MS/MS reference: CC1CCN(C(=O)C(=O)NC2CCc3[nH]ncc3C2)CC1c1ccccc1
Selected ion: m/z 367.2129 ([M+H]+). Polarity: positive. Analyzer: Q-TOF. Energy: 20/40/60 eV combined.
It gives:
peak_mz|Height
77.039|0.020
91.055|0.233
94.066|0.080
117.071|0.050
121.077|0.665
131.087|0.042
164.082|0.034
176.144|0.049
184.113|0.036
202.123|0.328
209.103|0.022
367.213|1.000
CCS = 182.8
